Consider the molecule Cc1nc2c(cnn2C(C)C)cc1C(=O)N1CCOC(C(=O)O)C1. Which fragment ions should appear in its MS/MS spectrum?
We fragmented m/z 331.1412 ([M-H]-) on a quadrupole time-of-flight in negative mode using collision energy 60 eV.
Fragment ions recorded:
+++ [above 30% of base peak]: m/z 131.048, 132.056 [C7H6N3-]
++ [5-30%]: m/z 146.036, 174.105 [C10H12N3-]
+ [below 5%]: m/z 90.024, 133.055, 184.036, 185.047 [C9H5N4O-], 199.064 [C10H7N4O-]
CCS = 184.3
